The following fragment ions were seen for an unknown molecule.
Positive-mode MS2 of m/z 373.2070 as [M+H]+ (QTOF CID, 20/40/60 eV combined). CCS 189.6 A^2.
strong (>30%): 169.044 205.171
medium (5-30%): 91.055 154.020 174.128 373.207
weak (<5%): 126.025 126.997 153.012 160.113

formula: C20H28N4OS
groups: tertiary amine, urea, benzene ring, pyrrolidine, thiazole
smiles: CC(C)c1cnc(NC(=O)N(C)CC2CCN(Cc3ccccc3)C2)s1
